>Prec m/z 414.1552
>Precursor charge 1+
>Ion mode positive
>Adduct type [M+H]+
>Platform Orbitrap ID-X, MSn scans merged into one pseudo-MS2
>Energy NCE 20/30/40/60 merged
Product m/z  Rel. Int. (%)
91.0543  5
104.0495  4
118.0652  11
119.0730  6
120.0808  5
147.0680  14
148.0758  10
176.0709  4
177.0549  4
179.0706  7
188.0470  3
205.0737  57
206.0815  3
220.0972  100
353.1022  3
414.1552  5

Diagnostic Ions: 91.0543 = benzyl/tropylium
Formula: C22H23NO7
Groups: lactone; methoxy; tertiary amine; benzene ring
Smiles: c1(OC)c(OC)ccc2c1C(=O)OC2C1c2c(cc3c(c2OC)OCO3)CCN1C
Name: noscapine
